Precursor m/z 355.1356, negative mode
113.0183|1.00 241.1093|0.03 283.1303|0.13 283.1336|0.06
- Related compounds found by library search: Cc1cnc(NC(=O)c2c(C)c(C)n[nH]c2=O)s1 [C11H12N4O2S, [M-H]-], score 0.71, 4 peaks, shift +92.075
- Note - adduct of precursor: [M-H]-
- Computed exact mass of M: 356.1419
- Which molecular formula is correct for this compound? C17H20N6OS
- Elemental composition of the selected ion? C17H19N6OS-
- What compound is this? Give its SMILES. Cc1cc(C)nc(-n2nc(C)c(CC(=O)Nc3nc(C)cs3)c2C)n1
- MS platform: Bruker timsTOF Pro 2
- Which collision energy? 40 eV
- Collision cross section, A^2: 200.2
